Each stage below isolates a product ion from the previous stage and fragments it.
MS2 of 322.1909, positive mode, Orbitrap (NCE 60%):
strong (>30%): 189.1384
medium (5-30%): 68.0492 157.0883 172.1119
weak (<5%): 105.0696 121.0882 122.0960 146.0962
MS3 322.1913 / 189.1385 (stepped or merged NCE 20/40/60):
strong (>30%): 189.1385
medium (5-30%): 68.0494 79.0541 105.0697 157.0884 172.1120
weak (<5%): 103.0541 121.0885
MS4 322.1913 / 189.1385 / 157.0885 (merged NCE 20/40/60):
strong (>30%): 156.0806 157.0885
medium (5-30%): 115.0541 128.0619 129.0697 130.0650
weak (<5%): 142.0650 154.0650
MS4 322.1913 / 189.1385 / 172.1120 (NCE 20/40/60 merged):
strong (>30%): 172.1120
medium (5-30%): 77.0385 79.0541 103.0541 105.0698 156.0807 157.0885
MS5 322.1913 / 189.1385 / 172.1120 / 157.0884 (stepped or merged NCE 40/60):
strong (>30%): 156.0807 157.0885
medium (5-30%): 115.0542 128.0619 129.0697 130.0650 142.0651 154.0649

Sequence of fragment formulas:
C20H24N3O+, minus C8H7NO gives C12H17N2+, minus CH6N gives C11H11N+
C20H24N3O+, minus C8H7NO gives C12H17N2+, minus H3N gives C12H14N+, minus CH3 gives C11H11N+
Ion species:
[M+H]+
Anyone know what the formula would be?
C20H23N3O
Any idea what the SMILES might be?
N1=C(N(C(=O)Nc2ccccc2C)c2ccc(C)c(C)c2)CCC1
